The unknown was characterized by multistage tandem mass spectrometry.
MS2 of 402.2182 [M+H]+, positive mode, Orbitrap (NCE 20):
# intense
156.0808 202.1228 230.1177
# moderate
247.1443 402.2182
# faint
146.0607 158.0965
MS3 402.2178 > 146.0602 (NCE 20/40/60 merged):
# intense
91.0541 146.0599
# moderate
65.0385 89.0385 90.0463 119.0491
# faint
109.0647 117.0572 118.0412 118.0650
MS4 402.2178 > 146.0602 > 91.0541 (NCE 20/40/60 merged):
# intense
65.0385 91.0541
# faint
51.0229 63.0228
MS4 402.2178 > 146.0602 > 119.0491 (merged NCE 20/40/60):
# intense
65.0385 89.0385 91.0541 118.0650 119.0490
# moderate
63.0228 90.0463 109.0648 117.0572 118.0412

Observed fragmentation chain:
C25H28N3O2+ -(C16H20N2O)-> C9H8NO+ -(C2HNO)-> C7H7+
C25H28N3O2+ -(C16H20N2O)-> C9H8NO+ -(CHN)-> C8H7O+
Which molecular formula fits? C25H27N3O2. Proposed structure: CC(C)CC(C(=O)N1CCc2[nH]c3ccccc3c2C1)N1Cc2ccccc2C1=O.
